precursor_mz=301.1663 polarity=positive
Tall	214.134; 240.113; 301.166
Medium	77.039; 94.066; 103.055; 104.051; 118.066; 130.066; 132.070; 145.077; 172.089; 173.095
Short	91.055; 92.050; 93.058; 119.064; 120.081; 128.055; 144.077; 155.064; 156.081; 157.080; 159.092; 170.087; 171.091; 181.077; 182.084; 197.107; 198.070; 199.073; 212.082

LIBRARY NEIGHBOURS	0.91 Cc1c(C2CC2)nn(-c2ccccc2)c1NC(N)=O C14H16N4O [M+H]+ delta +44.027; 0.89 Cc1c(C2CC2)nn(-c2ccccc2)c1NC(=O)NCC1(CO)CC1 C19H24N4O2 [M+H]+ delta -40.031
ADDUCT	[M+H]+
FORMULA	C16H20N4O2
DIAGNOSTIC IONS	77.039 = phenyl
SMILES	Cc1c(C2CC2)nn(-c2ccccc2)c1NC(=O)NCCO
INSTRUMENT	Bruker timsTOF Pro 2
COLLISION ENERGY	20/40/60 eV combined
CCS	172.7
